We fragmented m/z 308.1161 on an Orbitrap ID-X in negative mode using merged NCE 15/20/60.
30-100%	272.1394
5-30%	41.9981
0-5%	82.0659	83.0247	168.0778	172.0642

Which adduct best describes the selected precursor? [M+Cl]-
Which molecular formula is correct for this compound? C15H19N3O2
Note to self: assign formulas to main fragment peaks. 272.1394 C15H18N3O2-; 168.0778 C7H10N3O2-; 41.9981 CNO-
Informative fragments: 41.9981 = cyanate
Substance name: Mavacamten
What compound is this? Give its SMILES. c1ccc(C(C)Nc2cc(=O)n(C(C)C)c(=O)[nH]2)cc1
